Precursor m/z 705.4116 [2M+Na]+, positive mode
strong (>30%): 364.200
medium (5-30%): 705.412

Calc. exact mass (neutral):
341.2103
Assigned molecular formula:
C20H27N3O2
Instrument:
Bruker timsTOF Pro 2
Which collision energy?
20 eV
Collision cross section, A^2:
259.1
